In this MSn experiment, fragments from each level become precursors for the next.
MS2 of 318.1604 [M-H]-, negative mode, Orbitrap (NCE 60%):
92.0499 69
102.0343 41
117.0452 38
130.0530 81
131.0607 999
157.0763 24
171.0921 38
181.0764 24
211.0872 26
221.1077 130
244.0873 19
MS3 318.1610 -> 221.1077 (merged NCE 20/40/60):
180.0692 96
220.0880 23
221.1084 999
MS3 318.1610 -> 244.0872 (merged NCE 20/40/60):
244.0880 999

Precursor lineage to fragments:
C20H20N3O- -(C5H7NO)-> C15H13N2-
C20H20N3O- -(C4H10O)-> C16H10N3-
Q: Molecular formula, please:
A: C20H21N3O
Q: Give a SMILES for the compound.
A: CC1(C)CC(=O)C2=C(C1)Nc1ccccc1NC2c1ccccn1
